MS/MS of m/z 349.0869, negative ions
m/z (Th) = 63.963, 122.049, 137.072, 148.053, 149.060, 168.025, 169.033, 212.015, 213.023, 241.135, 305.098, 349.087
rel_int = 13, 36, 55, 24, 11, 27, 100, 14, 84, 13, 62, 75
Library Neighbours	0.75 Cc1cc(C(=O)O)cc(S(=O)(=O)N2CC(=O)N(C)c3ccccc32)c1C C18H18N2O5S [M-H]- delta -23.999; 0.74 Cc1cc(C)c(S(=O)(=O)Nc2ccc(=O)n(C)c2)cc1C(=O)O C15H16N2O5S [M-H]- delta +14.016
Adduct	[M-H]-
Neutral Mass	350.0936
Formula	C16H18N2O5S
Fragments	305.098 C15H17N2O3S-; 213.023 C9H9O4S-; 169.033 C8H9O2S-; 168.025 C8H8O2S-; 148.053 C9H8O2-; 137.072 C7H9N2O-; 122.049 C6H6N2O-; 63.963 O2S-
Smiles	c1(S(=O)(=O)Nc2c(C)ccn(C)c2=O)cc(C)c(C)c(C(=O)O)c1
Instrument	Bruker timsTOF Pro 2
Collision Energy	stepped 20/40/60 eV
Ccs	172.1
